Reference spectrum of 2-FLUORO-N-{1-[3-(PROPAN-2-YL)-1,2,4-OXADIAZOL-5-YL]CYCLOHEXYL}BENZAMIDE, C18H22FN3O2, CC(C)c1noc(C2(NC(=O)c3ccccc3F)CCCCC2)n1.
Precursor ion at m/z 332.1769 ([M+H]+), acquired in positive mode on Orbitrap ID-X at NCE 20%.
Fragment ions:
strong (>30%): 332.1768 [C18H23FN3O2+] 220.1134 [C13H15FNO+] 193.1335 [C11H17N2O+]
medium (5-30%): 140.0505 [C7H7FNO+] 123.0240 [C7H4FO+]
weak (<5%): 109.0648 [C7H9O+] 81.0697 [C6H9+]
